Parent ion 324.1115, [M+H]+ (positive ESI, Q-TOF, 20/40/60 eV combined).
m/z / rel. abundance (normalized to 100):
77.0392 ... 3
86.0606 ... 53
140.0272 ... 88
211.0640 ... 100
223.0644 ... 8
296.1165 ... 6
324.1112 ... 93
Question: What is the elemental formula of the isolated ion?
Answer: C15H19ClN3O3+
Question: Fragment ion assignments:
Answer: 296.1165 C14H19ClN3O2+; 223.0644 C11H12ClN2O+; 211.0640 C10H12ClN2O+; 140.0272 C7H7ClN+; 86.0606 C4H8NO+
Question: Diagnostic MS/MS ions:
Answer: 77.0392 = phenyl
Question: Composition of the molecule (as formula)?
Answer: C15H18ClN3O3
Question: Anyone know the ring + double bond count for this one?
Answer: 8
Question: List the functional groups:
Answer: amide, lactam, secondary amine, benzene ring, morpholine, aryl chloride
Question: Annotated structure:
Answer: O=C(NC1CCN(c2ccccc2Cl)C1=O)C1CNCCO1
Question: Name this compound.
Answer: N-[1-(2-chlorophenyl)-2-oxopyrrolidin-3-yl]morpholine-2-carboxamide
